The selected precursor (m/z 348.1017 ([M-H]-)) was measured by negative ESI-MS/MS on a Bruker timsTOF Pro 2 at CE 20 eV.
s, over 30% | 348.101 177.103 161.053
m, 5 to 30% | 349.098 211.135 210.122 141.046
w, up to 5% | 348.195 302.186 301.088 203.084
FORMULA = C17H12FN7O
GROUPS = amide, benzene ring, pyridine, pyrazole, aryl fluoride
SMILES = O=C(Nc1ccc(-n2cncn2)nc1)c1cnn(-c2ccccc2F)c1
